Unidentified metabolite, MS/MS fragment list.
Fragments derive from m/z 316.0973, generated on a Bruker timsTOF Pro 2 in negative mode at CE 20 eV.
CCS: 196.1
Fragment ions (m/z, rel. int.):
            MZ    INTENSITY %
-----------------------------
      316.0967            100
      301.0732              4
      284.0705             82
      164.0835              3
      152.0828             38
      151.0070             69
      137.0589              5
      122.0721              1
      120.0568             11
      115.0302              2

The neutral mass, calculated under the [M-H]- assumption, is 316.0973 + 1.0073 = 317.1046 Da.
Candidate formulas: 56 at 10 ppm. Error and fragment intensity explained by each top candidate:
C12H19N3O5S +0.1 ppm, 100%
C10H13F2N7O3 -0.7 ppm, 100%
C15H16ClN5O +0.8 ppm, 100%
C16H11N7O +6.5 ppm, 100%
Equal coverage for C15H16ClN5O and C16H11N7O in the MS/MS; the formula we report is C15H16ClN5O (+0.8 ppm, RDBE 10).
Subformula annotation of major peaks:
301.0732 C14H12ClN5O-, loss of a methyl radical (CH3)
284.0705 C14H11ClN5-, loss of methanol (CH4O)
152.0828 C7H10N3O-, loss of C8H5ClN2
151.0070 C7H4ClN2-, loss of C8H11N3O
120.0568 C6H6N3-, loss of C9H9ClN2O
Matched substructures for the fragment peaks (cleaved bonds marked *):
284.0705 *C1CC(c2nc(C)n[nH]2)N(c2ccc(C#N)c(Cl)c2)C1
152.0828 *C(CC(*)c1nc(C)n[nH]1)OC
151.0070 *N(*)c1ccc(C#N)c(Cl)c1
Solution: 2-chloro-4-[(2S,4R)-4-methoxy-2-(3-methyl-1H-1,2,4-triazol-5-yl)pyrrolidin-1-yl]benzonitrile (C15H16ClN5O), SMILES COC1CC(c2nc(C)n[nH]2)N(c2ccc(C#N)c(Cl)c2)C1.
